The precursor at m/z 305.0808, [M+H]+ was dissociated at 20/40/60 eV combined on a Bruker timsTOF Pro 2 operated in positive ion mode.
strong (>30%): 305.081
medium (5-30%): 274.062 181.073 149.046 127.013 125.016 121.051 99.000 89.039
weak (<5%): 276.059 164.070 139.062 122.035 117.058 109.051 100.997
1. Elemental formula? C14H13ClN4O2
2. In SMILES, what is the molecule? COCc1cc(Oc2cc(Cl)ccc2C)n2ncnc2n1
